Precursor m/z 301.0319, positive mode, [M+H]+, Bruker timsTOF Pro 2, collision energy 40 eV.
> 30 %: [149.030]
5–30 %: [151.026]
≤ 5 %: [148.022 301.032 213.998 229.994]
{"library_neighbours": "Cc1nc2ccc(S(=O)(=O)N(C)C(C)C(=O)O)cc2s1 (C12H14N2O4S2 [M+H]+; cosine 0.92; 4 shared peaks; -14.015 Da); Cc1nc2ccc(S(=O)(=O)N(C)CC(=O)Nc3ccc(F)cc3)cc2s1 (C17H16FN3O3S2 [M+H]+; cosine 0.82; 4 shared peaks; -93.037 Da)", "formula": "C11H12N2O4S2", "fragments": "149.030 C8H7NS+, 148.022 C8H6NS+", "smiles": "Cc1nc2ccc(S(=O)(=O)N(C)CC(=O)O)cc2s1"}
